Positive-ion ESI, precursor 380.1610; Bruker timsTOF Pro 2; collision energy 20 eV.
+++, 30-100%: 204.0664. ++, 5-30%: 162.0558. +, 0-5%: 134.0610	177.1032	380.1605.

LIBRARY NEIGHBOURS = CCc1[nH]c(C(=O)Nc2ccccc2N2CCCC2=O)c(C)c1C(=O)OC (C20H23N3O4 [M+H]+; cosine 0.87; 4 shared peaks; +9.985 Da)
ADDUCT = [M+H]+
NEUTRAL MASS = 379.1532
FORMULA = C21H21N3O4
NAME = 3-(3-oxo-3,4-dihydro-2H-1,4-benzoxazin-4-yl)-N-[3-(2-oxopyrrolidin-1-yl)phenyl]propanamide
SMILES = O=C(CCN1C(=O)COc2ccccc21)Nc1cccc(N2CCCC2=O)c1
